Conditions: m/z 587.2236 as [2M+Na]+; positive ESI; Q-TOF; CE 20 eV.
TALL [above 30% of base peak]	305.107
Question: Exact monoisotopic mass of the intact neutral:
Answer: 282.1168
Question: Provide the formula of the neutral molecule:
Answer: C17H15FN2O
